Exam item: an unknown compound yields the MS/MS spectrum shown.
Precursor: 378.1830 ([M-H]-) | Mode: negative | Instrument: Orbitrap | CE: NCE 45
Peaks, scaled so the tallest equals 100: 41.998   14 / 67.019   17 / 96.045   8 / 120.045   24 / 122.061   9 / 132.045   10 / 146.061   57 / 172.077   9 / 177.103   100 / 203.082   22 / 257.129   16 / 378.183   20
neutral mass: 379.1896
precursor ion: C22H24N3O3-
fragments: 177.103 C10H13N2O-; 146.061 C9H8NO-; 120.045 C7H6NO-
diagnostic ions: 41.998 = cyanate
formula: C22H25N3O3
rdbe: 12
groups: amide; benzene ring; pyrrolidine
smiles: CN(C)C(=O)Cc1ccc(NC(=O)C2CCCN2C(=O)c2ccccc2)cc1
